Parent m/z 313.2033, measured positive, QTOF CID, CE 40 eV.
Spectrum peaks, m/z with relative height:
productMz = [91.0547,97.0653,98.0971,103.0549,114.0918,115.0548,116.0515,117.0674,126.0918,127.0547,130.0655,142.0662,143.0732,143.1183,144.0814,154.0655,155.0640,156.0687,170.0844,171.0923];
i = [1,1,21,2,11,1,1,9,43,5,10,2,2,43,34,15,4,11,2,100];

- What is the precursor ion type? [M+H]+
- Enter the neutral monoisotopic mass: 312.1950
- Best-matching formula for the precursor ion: C18H25N4O+
- Which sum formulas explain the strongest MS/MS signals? 171.0923 C11H11N2+, 143.1183 C7H15N2O+, 126.0918 C7H12NO+
- Give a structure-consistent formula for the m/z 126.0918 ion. C7H12NO+
- Which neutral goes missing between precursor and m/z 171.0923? C7H14N2O
- Which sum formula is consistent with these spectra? C18H24N4O
- How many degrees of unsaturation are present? 9
- Structural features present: amide, tertiary amine, benzene ring, piperidine, pyrazole
- SMILES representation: C1C(C(N)=O)CCC(C)N1Cc1c[nH]nc1-c1ccc(C)cc1
